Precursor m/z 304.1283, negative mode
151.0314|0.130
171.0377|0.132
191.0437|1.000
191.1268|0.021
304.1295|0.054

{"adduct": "[M-H]-", "candidate_formulas": "C13H18F3N3O2 (+1.5 ppm), C12H23ClF3NO2 (-4.5 ppm), C7H21ClFN7O3 (-7.4 ppm), C15H25ClFNS (-8.0 ppm); 25 CHNOPSFCl formulas within 10 ppm", "formula": "C13H18F3N3O2", "smiles": "CCC(CC)NC(=O)Nc1ccnc(OCC(F)(F)F)c1", "instrument": "Bruker timsTOF Pro 2", "collision_energy": "20 eV", "ccs": "173.9"}
